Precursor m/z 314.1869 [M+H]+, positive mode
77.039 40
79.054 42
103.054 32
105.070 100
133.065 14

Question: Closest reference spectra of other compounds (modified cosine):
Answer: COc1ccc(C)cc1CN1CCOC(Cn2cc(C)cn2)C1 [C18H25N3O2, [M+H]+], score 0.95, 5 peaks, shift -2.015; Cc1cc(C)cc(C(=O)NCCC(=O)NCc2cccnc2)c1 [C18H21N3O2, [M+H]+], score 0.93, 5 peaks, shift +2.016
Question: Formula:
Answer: C18H23N3O2
Question: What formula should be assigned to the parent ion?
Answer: C18H24N3O2+
Question: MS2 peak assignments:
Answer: 133.065 C9H9O+, 105.070 C8H9+, 103.054 C8H7+, 77.039 C6H5+
Question: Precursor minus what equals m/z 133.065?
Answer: C9H15N3O
Question: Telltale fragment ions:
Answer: 77.039 = phenyl
Question: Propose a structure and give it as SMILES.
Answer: Cc1cc(C)cc(C(=O)NC(c2nc(C3CC3)no2)C(C)C)c1
Question: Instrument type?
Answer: Bruker timsTOF Pro 2
Question: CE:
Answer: 60 eV
Question: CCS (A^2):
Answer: 181.2
